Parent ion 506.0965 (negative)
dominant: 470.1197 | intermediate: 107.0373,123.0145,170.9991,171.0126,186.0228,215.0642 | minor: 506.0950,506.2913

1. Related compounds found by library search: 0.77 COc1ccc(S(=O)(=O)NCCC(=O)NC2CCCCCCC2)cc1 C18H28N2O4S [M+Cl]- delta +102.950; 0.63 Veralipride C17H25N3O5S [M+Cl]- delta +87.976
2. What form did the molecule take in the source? [M+Cl]-
3. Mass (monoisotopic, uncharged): 471.1286
4. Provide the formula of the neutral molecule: C23H25N3O4S2
5. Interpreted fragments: 470.1197 C23H24N3O4S2-, 186.0228 C7H8NO3S-, 123.0145 C6H5NS-
6. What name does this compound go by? BI-6C9
7. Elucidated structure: COc1ccc(S(=O)(=O)NCCCC(=O)Nc2ccc(Sc3ccc(N)cc3)cc2)cc1
8. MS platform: Orbitrap ID-X
9. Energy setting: merged NCE 15/20/60
